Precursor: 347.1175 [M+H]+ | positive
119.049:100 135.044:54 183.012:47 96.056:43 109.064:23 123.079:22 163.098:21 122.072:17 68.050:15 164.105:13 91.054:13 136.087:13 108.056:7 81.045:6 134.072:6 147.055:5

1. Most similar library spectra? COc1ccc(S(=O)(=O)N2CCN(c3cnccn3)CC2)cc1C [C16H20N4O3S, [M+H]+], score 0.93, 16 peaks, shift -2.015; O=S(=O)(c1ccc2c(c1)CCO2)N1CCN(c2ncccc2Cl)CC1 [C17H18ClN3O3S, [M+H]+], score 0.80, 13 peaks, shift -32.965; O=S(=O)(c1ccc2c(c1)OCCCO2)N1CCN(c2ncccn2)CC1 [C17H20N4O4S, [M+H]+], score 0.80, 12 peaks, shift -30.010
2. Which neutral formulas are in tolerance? C16H18N4O3S (+0.8 ppm), C17H11FN8 (+3.3 ppm), C13H24F2O4S2 (+5.2 ppm), C13H17ClF2N6O (-5.3 ppm), C13H22N4O3S2 (-9.0 ppm); 88 CHNOPSFCl formulas within 10 ppm
3. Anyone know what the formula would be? C16H18N4O3S
4. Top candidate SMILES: O=S(=O)(c1ccc2c(c1)CCO2)N1CCN(c2cnccn2)CC1
5. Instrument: Bruker timsTOF Pro 2
6. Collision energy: 40 eV
7. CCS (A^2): 181.2
